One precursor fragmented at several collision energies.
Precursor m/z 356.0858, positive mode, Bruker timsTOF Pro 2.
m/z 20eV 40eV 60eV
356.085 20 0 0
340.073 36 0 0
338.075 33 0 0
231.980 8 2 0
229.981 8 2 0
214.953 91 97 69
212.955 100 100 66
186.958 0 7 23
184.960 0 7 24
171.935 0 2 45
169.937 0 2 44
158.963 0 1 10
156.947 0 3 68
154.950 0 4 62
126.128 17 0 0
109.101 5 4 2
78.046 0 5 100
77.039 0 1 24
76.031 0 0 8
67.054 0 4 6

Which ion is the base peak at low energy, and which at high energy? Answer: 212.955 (C8H6BrO2+) and 78.046 (C6H6+), respectively.
adduct	[M+H]+
formula	C16H22BrNO3
smiles	COc1ccc(C(=O)NCC(O)C2CCCCC2)cc1Br
